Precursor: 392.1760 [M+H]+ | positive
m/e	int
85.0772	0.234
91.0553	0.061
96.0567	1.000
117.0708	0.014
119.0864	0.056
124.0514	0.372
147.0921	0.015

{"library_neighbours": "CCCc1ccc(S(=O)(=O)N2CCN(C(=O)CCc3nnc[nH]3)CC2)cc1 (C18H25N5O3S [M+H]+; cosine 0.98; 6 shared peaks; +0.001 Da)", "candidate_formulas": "C20H26ClF4N (-0.7 ppm), C18H25N5O3S (+2.3 ppm), C17H24F3N3O4 (-8.1 ppm); 98 CHNOPSFCl formulas within 10 ppm", "formula": "C18H25N5O3S", "rdbe": "9", "smiles": "CC(C)c1ccc(S(=O)(=O)N2CCN(C(=O)CCc3nnc[nH]3)CC2)cc1", "instrument": "Bruker timsTOF Pro 2", "collision_energy": "60 eV", "ccs": "192.5"}
